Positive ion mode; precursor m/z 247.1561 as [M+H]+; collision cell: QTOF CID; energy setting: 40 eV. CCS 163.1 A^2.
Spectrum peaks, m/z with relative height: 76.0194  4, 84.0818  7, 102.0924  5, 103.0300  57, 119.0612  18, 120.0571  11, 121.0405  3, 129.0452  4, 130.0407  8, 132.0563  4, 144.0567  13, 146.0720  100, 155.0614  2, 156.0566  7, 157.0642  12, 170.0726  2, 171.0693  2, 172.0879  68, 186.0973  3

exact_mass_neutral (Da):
246.1481
Identify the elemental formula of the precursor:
C13H19N4O+
Chemical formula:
C13H18N4O
Functional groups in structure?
alcohol; tertiary amine; nitrile; pyridine; piperazine
Any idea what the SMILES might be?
CC(O)CN1CCN(c2ccc(C#N)cn2)CC1
